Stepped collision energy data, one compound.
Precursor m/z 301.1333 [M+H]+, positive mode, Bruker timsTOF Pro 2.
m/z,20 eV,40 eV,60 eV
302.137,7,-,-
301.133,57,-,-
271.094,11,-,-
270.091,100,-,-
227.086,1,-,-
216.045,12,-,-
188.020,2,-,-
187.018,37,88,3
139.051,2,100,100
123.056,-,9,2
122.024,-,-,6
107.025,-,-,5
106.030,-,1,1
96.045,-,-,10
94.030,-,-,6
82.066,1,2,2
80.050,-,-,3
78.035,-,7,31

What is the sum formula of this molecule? C12H20N4O3S
Putative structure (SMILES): CNC1CCCN(S(=O)(=O)c2cc(C(N)=O)n(C)c2)C1
Can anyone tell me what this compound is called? 1-methyl-4-{[3-(methylamino)piperidin-1-yl]sulfonyl}-1H-pyrrole-2-carboxamide
